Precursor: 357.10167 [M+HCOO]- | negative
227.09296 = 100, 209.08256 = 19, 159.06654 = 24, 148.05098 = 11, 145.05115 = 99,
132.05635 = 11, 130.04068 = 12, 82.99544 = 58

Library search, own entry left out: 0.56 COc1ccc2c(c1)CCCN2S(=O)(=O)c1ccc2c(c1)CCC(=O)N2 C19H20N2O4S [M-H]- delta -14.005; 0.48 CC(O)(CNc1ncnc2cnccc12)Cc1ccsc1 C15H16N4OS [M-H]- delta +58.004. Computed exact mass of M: 312.1045. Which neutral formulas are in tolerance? C8H20N6O3S2 (-1.2 ppm), C9H13FN10S (+1.7 ppm), C16H16N4OS (-3.3 ppm), C17H22Cl2O (-4.2 ppm), C9H21N4O4PS (+4.3 ppm); 25 CHNOPSFCl formulas within 5 ppm. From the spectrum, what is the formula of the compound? C16H16N4OS. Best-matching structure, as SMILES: OC(CNc1ncnc2ncccc12)(c1cccs1)C1CC1. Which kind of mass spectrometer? Orbitrap ID-X. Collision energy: 60% (normalized).
